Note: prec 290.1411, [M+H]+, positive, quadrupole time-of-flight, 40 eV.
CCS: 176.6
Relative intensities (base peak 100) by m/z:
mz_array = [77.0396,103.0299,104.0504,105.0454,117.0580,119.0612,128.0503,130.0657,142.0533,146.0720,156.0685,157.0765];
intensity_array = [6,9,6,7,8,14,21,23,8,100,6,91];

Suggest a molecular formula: C17H15N5
What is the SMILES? CN(Cc1cnn(-c2ccccc2)c1)c1ccc(C#N)cn1
